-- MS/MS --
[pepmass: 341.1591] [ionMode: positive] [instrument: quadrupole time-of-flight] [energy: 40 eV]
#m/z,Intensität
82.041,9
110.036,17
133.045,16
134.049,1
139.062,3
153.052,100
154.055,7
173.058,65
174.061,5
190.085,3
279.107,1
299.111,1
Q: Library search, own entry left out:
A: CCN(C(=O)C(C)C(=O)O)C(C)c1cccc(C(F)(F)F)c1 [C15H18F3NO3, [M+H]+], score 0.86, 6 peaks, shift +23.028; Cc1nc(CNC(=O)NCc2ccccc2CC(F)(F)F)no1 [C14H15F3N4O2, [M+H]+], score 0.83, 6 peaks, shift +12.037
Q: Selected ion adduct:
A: [M+H]+
Q: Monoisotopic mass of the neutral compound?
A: 340.1511
Q: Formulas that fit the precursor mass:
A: C16H19F3N4O (+2.1 ppm), C14H24F3N2O2P (-2.7 ppm), C10H21F5N4O3 (-4.6 ppm), C19H18F2N4 (+5.5 ppm); 50 CHNOPSFCl formulas within 10 ppm
Q: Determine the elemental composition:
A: C16H19F3N4O
Q: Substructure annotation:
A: amide; benzene ring; trifluoromethyl
Q: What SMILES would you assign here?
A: FC(F)(F)c1ccc(CCNC(=O)Cc2nncn2C(C)C)cc1
